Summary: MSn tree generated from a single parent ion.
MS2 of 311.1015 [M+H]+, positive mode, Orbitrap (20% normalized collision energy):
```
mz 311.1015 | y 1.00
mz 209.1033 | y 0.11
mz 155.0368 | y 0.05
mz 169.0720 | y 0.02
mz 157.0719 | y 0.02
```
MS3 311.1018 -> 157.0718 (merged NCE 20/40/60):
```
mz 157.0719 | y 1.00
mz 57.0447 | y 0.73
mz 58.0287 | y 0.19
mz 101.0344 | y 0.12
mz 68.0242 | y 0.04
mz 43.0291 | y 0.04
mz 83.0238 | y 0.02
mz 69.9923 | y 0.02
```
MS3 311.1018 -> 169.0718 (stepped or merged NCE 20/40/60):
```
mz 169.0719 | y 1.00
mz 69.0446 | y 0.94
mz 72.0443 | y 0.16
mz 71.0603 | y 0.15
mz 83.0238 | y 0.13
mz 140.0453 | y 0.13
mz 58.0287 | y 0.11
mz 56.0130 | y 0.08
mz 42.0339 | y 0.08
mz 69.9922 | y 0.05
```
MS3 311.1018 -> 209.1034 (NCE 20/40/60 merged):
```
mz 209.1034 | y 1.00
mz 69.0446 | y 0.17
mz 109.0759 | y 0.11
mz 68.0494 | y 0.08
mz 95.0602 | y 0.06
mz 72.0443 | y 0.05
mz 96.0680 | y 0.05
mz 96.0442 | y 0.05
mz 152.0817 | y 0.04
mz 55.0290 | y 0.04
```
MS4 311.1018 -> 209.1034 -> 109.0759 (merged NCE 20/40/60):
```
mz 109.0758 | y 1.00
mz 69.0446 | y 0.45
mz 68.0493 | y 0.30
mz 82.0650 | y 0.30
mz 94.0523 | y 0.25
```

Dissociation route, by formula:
C12H16ClN6O2+ -(C7H7ClN2)-> C5H9N4O2+
C12H16ClN6O2+ -(C6H7ClN2)-> C6H9N4O2+
C12H16ClN6O2+ -(C3H3ClN2)-> C9H13N4O2+ -(C3H4N2O2)-> C6H9N2+
- Which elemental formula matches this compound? C12H15ClN6O2
- SMILES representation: COc1nc(OC)nc(N2CC(Cn3cc(Cl)cn3)C2)n1
